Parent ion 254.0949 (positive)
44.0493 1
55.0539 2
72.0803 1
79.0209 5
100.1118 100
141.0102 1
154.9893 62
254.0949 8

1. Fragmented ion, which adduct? [M+H-H2O]+
2. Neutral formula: C13H18ClNO3
3. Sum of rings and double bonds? 5
4. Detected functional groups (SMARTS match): amide; phenol; alcohol; benzene ring; aryl chloride
5. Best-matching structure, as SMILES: CCN(CC(C)(C)O)C(=O)c1cc(Cl)ccc1O
6. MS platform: Orbitrap ID-X
7. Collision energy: 30% (normalized)
